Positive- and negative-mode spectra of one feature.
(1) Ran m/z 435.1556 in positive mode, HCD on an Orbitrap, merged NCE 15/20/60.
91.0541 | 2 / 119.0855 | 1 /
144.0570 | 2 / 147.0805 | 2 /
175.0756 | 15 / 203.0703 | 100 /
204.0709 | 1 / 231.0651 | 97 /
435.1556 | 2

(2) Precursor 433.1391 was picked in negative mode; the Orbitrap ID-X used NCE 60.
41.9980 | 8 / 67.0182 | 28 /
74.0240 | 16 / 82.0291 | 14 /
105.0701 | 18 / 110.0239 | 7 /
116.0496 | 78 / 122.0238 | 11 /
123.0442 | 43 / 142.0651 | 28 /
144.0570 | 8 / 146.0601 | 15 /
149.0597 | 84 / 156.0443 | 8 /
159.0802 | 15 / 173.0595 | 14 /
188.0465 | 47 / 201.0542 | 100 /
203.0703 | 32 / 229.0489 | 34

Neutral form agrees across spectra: 434.1483 from 435.1556 as [M+H]+; 434.1464 from 433.1391 as [M-H]-.
{"formula": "C24H22N2O6", "fragments": "from the [M-H]- precursor, 229.0489 C13H9O4-, 201.0542 C12H9O3-, 188.0465 C11H8O3-, 149.0597 C9H9O2-, 116.0496 C8H6N-", "smiles": "Cc1cc(O)c2c(C)c(CC(=O)NC(Cc3c[nH]c4ccccc34)C(=O)O)c(=O)oc2c1"}
